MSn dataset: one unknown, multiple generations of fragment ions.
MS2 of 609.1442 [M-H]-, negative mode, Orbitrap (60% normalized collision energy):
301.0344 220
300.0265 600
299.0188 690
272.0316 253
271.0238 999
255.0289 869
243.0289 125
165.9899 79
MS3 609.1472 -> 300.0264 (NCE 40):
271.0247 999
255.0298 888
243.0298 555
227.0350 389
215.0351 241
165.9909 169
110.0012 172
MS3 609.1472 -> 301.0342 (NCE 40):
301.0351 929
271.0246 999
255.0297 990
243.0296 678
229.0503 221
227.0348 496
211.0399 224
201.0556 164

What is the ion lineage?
C27H29O16- -(C12H21O9)-> C15H8O7-
C27H29O16- -(C12H20O9)-> C15H9O7-
formula: C27H30O16
smiles: CC1OC(Oc2cc(O)c3c(=O)c(OC4OC(CO)C(O)C(O)C4O)c(-c4ccc(O)cc4)oc3c2O)C(O)C(O)C1O
name: Sinocrassoside C1
